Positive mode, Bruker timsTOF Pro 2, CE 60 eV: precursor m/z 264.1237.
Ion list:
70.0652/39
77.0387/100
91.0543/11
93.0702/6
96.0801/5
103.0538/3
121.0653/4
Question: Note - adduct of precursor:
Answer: [M+H]+
Question: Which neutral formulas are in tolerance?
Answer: C14H17NO4 (+2.5 ppm), C9H17F4NO3 (+7.5 ppm), C15H18FNS (+7.7 ppm); 15 CHNOPSFCl formulas within 10 ppm
Question: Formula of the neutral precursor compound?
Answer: C14H17NO4
Question: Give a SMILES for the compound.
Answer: C1CCC(C(=O)O)N1C(=O)C(C)Oc1ccccc1
